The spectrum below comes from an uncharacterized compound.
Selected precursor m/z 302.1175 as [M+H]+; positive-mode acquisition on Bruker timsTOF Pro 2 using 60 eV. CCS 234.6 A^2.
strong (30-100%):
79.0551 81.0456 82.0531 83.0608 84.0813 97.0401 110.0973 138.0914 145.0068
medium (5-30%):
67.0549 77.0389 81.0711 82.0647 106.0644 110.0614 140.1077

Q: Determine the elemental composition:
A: C12H19N3O4S
Q: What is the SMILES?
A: Cn1nccc1S(=O)(=O)N1CCCCC1CCC(=O)O
